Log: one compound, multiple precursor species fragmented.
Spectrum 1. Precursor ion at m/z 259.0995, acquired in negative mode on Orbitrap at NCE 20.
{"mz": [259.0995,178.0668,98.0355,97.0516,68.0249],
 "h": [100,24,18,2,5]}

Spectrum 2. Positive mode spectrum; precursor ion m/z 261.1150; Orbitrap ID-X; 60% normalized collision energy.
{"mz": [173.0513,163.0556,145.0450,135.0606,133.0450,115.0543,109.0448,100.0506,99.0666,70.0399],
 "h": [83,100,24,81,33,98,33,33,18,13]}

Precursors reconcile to 260.1068 from 259.0995 as [M-H]-, 260.1077 from 261.1150 as [M+H]+.
1. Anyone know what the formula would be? C13H13FN4O
2. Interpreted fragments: from the [M-H]- precursor, 178.0668 C10H9FNO-; 68.0249 C2H2N3-
3. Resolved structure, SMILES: c1(C2CC2C(=O)NCc2ncn[nH]2)ccc(F)cc1
